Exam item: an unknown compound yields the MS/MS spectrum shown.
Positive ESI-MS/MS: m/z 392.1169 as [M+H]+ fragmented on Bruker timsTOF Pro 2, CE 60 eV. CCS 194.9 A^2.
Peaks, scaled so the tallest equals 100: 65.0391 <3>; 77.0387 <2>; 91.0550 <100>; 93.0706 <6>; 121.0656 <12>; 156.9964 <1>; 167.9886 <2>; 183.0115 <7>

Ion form [M+H]+; neutral M computed as 392.1169 - 1.0073 = 391.1096.
Mass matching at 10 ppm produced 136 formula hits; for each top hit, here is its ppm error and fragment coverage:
C12H21N7O4S2 -0.1 ppm, 100%
C19H21NO6S +1.7 ppm, 100%
C20H17N5O2S -1.7 ppm, 100%
C14H16F3N5O5 -1.9 ppm, 100%
While C19H21NO6S and C12H21N7O4S2 explain an equal share of the peaks, the assignment goes to C19H21NO6S (+1.7 ppm, RDBE 10).
Here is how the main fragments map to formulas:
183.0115 C8H7O3S+, loss of C11H15NO3
121.0656 C8H9O+, loss of C11H13NO5S
93.0706 C7H9+, loss of C12H13NO6S
91.0550 C7H7+, loss of C12H15NO6S; benzyl/tropylium
65.0391 C5H5+, loss of C14H17NO6S
Which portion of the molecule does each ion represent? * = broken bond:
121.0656 *Cc1ccccc1OC
93.0706 *Cc1ccccc1*
91.0550 *Cc1ccccc1*
The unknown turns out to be 3-(2,3-dihydro-1,4-benzodioxine-6-sulfonyl)-N-[(2-methoxyphenyl)methyl]propanamide; its formula is C19H21NO6S and its SMILES is COc1ccccc1CNC(=O)CCS(=O)(=O)c1ccc2c(c1)OCCO2.
